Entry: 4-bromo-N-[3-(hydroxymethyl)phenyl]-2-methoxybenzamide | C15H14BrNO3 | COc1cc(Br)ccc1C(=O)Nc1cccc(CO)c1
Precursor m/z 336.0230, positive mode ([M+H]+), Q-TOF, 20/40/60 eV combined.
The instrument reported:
strong (>30%): 132.0451 169.9364 212.9557 224.0715 239.0947 318.0128
medium (5-30%): 154.9497
CCS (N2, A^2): 248.8
